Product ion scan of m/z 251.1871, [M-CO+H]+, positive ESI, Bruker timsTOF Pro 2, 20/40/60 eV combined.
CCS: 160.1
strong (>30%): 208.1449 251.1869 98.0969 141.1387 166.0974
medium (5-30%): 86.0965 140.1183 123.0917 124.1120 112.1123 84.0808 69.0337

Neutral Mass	278.1743
Candidate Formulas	C14H22N4O2 (+1.7 ppm), C14H30OS2 (+3.3 ppm), C13H27ClN2O2 (-4.9 ppm), C13H26O6 (+6.5 ppm); 7 CHNOPSFCl formulas within 10 ppm
Formula	C14H22N4O2
Fragments	208.1449 C11H18N3O+, 166.0974 C8H12N3O+, 141.1387 C8H17N2+, 98.0969 C6H12N+, 86.0965 C5H12N+
Smiles	CCCC1(C)C(=O)NCCN1Cc1noc(C2CC2)n1
Name	4-[(5-cyclopropyl-1,2,4-oxadiazol-3-yl)methyl]-3-methyl-3-propylpiperazin-2-one
